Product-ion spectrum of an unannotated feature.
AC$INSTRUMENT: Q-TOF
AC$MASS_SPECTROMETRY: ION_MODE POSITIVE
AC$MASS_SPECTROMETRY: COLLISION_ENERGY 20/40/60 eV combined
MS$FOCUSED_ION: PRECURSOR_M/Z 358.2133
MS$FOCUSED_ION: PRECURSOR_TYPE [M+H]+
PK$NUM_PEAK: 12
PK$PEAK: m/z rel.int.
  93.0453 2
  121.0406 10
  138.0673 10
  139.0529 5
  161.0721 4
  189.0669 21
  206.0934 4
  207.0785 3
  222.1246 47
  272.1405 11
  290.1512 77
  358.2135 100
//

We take [M+H]+, so the intact neutral weighs 358.2133 - 1.0073 = 357.2060 Da.
formula_candidates=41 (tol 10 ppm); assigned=C20H27N3O3; error=+2.2 ppm; rdbe=9
With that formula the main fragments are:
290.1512 C15H20N3O3+, loss of C5H8
272.1405 C15H18N3O2+, loss of C5H10O
222.1246 C11H16N3O2+, loss of C9H12O
206.0934 C10H12N3O2+, loss of C10H16O
189.0669 C10H9N2O2+, loss of C10H19NO
161.0721 C9H9N2O+, loss of C11H19NO2
121.0406 C6H5N2O+, loss of C14H23NO2
Q: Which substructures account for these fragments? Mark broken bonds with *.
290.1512 *N(CC1CCCO1)C(=O)c1ccnc(NC(=O)C2CC2)c1
272.1405 *N(C(=O)c1ccnc(NC(=O)C2CC2)c1)C1CCCC1
222.1246 *Nc1cc(C(=O)N(*)CC2CCCO2)ccn1
206.0934 *N(*)C(=O)c1ccnc(NC(=O)C2CC2)c1
This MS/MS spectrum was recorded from O=C(Nc1cc(C(=O)N(CC2CCCO2)C2CCCC2)ccn1)C1CC1, which has the formula C20H27N3O3.
